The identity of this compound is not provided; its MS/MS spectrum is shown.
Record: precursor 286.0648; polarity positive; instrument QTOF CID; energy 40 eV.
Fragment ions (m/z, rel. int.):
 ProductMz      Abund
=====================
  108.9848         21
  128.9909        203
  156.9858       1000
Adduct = [M+H]+
Precursor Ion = C13H14ClFNO3+
Formula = C13H13ClFNO3
Rdbe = 7
Smiles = CC1(C(=O)O)CCN(C(=O)c2cc(Cl)ccc2F)C1
